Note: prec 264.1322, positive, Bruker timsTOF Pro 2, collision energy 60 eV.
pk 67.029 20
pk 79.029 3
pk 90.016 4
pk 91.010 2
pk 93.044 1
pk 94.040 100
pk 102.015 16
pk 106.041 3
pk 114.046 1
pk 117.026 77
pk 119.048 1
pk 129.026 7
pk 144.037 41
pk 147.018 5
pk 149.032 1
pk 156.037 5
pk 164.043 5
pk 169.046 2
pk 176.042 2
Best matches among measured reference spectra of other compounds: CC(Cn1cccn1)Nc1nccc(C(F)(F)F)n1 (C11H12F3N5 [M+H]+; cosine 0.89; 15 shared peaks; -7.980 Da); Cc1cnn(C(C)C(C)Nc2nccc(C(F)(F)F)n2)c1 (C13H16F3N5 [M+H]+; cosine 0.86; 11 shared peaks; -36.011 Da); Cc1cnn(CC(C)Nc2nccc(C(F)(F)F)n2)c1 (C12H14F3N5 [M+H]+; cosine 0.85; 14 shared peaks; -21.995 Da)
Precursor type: [M+H]+
Neutral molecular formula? C11H16F3N3O
Seeing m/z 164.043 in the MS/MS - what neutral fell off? C6H12O
What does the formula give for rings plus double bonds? 4
Output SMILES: c1cc(C(F)(F)F)nc(NC(CO)CC(C)C)n1
